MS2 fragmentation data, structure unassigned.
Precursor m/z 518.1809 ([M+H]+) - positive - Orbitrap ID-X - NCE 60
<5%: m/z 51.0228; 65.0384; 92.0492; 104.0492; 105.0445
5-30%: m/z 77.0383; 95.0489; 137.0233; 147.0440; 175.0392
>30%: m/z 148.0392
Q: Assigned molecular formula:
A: C29H27NO8
Q: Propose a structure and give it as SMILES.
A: c1(O)cc(OC2CCCC2)ccc1C(=O)c1ccc(OCc2ccc3c(=O)[nH]oc3c2)c(CCC(=O)O)c1
